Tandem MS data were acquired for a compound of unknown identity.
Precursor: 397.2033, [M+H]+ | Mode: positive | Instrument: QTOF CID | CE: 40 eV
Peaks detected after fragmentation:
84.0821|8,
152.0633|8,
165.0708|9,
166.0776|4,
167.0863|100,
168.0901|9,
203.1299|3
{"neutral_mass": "396.1950", "precursor_ion": "C25H25N4O+", "fragments": "167.0863 C13H11+, 165.0708 C13H9+, 84.0821 C5H10N+", "diagnostic_ions": "84.0821 = tetrahydropyridinium (piperidine type)", "formula": "C25H24N4O", "rdbe": "16", "groups": "amide; aniline nitrogen; nitrile; benzene ring; pyridine; piperidine", "smiles": "N#Cc1ccc(NC2CCN(C(=O)C(c3ccccc3)c3ccccc3)CC2)nc1"}
